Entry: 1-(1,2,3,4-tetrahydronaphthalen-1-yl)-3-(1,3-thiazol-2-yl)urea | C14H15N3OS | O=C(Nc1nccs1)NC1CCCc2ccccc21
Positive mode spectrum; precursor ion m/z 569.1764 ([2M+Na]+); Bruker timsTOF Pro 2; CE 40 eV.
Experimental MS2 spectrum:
122.9997/0.18 170.0937/0.04 196.0733/0.08 296.0830/1.00
CCS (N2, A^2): 236.5
